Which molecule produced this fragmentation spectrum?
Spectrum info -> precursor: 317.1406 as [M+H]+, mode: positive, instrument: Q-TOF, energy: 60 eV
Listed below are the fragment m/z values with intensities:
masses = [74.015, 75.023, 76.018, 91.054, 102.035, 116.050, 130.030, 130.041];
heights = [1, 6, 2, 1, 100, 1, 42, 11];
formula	C19H16N4O
smiles	N#Cc1ccc(C(=O)NCc2ccc(Cn3cccn3)cc2)cc1
name	4-cyano-N-({4-[(1H-pyrazol-1-yl)methyl]phenyl}methyl)benzamide
